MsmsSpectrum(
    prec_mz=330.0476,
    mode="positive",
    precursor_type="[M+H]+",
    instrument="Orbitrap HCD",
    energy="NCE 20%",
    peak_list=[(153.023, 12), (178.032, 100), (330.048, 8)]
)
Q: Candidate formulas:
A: C14H11N5OS2 (-0.5 ppm), C8H10F3N5O4S (-0.7 ppm), C15H17Cl2NOS (-1.4 ppm), C9H14F2N3O4PS (-2.3 ppm); 46 CHNOPSFCl formulas within 5 ppm
Q: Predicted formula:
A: C14H11N5OS2
Q: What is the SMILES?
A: Cc1oc(-c2cccs2)nc1CSc1ncnc2nc[nH]c12
